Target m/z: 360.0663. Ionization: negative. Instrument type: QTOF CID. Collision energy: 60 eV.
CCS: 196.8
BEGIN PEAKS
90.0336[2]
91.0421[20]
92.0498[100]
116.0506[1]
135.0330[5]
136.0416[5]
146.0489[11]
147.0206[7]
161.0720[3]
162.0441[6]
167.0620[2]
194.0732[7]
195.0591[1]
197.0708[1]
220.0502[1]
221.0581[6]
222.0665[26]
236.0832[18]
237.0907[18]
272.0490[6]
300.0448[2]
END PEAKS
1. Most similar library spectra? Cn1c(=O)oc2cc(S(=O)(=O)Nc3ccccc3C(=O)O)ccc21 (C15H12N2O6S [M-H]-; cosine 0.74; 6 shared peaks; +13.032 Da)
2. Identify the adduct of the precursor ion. [M-H]-
3. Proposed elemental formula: C16H15N3O5S
4. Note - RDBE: 11
5. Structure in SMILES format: Cn1c(=O)n(C)c2cc(S(=O)(=O)Nc3ccc(C(=O)O)cc3)ccc21
6. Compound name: 4-(1,3-dimethyl-2-oxo-2,3-dihydro-1H-1,3-benzodiazole-5-sulfonamido)benzoic acid
